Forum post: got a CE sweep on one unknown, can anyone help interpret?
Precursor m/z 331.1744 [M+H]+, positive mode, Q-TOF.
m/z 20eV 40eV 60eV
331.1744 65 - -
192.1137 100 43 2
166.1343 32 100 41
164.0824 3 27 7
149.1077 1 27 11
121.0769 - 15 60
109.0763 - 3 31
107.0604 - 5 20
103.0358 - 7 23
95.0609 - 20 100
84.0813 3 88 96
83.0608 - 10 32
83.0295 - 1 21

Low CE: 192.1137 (C10H14N3O+) most intense. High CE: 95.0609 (C5H7N2+) most intense.
Q: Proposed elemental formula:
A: C15H21F3N4O
Q: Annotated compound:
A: 4-(1-methyl-1H-pyrazol-5-yl)-N-{[1-(trifluoromethyl)cyclopropyl]methyl}piperidine-1-carboxamide
Q: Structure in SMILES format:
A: Cn1nccc1C1CCN(C(=O)NCC2(C(F)(F)F)CC2)CC1
